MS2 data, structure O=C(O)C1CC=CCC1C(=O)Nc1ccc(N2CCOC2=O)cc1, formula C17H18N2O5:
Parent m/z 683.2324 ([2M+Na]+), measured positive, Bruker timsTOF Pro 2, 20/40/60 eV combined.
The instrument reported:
> 30 % | 353.111
5–30 % | 201.065
≤ 5 % | 313.117
